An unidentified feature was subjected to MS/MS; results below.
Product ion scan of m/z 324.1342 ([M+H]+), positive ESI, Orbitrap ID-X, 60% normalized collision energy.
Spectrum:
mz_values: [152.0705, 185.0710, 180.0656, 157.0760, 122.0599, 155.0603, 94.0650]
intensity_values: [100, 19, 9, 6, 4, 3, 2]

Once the [M+H]+ adduct is accounted for, M = 324.1342 - 1.0073 = 323.1269 Da.
Even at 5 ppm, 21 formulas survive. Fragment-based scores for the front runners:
C18H17N3O3 -0.2 ppm, 100%
C9H19FN7O3P -0.6 ppm, 100%
C12H18N7O2P +3.0 ppm, 94%
C15H18FN3O4 -3.7 ppm, 100%
Rather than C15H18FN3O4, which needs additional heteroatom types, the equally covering C18H17N3O3 is selected (-0.2 ppm, RDBE 12).
Reading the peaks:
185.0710 C11H9N2O+, loss of C7H9NO2
180.0656 C9H10NO3+, loss of C9H8N2
157.0760 C10H9N2+, loss of C8H9NO3
152.0705 C8H10NO2+, loss of C10H8N2O
122.0599 C7H8NO+, loss of C11H10N2O2
Substructures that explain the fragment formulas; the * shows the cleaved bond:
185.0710 *CC(=O)Nc1cccc2cccnc12
180.0656 *C(=O)COc1cn(C)c(C)cc1=O
152.0705 *COc1cn(C)c(C)cc1=O
122.0599 *c1cn(C)c(C)cc1=O
Candidate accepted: Cc1cc(=O)c(OCC(=O)Nc2cccc3cccnc23)cn1C, C18H17N3O3.
